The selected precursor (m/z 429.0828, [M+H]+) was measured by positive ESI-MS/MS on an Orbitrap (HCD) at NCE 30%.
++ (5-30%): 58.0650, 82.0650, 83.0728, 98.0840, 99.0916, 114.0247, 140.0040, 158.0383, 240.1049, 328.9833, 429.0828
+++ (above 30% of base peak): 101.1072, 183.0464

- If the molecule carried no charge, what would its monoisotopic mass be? 428.0744
- What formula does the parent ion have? C17H22ClN4O3S2+
- Empirical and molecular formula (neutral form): C17H21ClN4O3S2
- DBE: 9
- What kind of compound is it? Benzene and substituted derivatives / Benzenesulfonamides
- SMILES: Cc1c(Cl)cccc1S(=O)(=O)Nc1nc(CC(=O)N2CCN(C)CC2)cs1
